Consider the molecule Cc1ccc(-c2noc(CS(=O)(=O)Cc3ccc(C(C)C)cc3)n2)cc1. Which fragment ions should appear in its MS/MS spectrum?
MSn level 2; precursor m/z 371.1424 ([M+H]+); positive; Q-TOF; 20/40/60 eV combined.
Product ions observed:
91.0548 101
105.0705 374
115.0546 26
117.0704 72
118.0781 75
131.0861 37
133.0702 247
133.1018 999
Collision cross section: 179.5
